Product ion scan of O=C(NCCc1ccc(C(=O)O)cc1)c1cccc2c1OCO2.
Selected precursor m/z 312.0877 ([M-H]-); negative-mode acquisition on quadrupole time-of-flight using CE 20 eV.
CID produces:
118.030:3 120.045:4 121.029:4 136.041:13 148.041:3 164.035:10 224.108:17 239.094:8 240.102:11 268.098:33 312.088:100
